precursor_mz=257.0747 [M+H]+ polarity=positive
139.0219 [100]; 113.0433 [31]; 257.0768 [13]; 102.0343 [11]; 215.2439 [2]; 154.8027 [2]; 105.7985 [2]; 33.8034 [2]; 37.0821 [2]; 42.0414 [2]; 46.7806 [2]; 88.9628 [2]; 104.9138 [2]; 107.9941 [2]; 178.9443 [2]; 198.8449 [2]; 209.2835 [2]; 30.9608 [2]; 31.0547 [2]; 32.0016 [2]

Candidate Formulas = C14H12N2OS (+1.5 ppm), C12H14FO3P (+3.8 ppm), C8H14F2N2O3S (-7.4 ppm); 26 CHNOPSFCl formulas within 10 ppm
Formula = C14H12N2OS
Groups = amide; nitrile; benzene ring; thiophene
Smiles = Cc1cc(C(=O)Nc2cccc(C#N)c2)sc1C
Instrument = Bruker timsTOF Pro 2
Collision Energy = 20/40/60 eV combined
Ccs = 232.0
